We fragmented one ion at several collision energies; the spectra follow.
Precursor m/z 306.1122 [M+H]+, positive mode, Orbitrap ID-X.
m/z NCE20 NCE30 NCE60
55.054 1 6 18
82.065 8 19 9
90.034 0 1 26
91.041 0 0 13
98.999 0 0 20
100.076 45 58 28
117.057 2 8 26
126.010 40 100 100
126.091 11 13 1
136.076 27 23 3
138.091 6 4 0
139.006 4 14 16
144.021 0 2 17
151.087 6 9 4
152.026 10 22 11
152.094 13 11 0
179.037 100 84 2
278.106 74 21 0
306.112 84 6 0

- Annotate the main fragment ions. 126.010 C6H5ClN+; 100.076 C5H10NO+; 91.041 C6H5N+; 90.034 C6H4N+; 82.065 C5H8N+; 55.054 C4H7+
- what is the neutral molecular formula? C14H16ClN5O
- Annotated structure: O=C1CCCCN1Cc1cn(Cc2cncc(Cl)c2)nn1
